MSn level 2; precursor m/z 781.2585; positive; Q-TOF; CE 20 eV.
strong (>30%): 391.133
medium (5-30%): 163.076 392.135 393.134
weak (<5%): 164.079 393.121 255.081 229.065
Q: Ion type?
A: [2M+H]+
Q: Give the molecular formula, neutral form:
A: C19H22N2O5S
Q: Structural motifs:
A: amide; sulfonamide; benzene ring
Q: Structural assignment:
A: Cc1cc(C(=O)NC(C)c2ccc3c(c2)OCCO3)cc(S(N)(=O)=O)c1C
